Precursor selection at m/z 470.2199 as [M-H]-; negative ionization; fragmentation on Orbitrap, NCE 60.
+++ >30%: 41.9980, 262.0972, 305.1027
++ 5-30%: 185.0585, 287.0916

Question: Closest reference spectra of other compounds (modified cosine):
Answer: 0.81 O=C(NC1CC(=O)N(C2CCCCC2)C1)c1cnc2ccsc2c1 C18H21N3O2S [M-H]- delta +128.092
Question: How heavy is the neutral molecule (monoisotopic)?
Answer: 471.2270
Question: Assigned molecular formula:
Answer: C27H29N5O3
Question: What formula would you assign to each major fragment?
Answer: 185.0585 C10H7N3O-, 41.9980 CNO-
Question: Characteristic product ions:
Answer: 41.9980 = cyanate
Question: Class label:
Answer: Diphenylethers
Question: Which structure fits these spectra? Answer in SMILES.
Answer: C=CC(=O)N1CCC(C2CCNc3c(C(N)=O)c(-c4ccc(Oc5ccccc5)cc4)nn32)CC1
Question: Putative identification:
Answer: Zanubrutinib
